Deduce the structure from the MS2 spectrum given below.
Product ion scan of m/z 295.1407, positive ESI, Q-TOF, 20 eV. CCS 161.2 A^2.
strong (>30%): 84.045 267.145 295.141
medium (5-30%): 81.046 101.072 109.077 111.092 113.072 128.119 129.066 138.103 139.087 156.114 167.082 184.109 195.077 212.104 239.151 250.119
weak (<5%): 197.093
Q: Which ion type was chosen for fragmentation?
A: [M+H]+
Q: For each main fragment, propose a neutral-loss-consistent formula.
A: 267.145 C12H19N4O3+; 250.119 C12H16N3O3+; 156.114 C7H14N3O+; 109.077 C6H9N2+; 84.045 C4H6NO+
Q: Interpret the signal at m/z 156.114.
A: C7H14N3O+
Q: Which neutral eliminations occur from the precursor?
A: CO (carbon monoxide) to 267.145, CH3NO (formamide (or NH3 + CO)) to 250.119
Q: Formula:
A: C13H18N4O4
Q: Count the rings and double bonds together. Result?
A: 7
Q: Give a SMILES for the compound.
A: CCc1noc(COC2CN(C(=O)C3CCC(=O)N3)C2)n1
Q: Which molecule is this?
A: 5-{3-[(3-ethyl-1,2,4-oxadiazol-5-yl)methoxy]azetidine-1-carbonyl}pyrrolidin-2-one
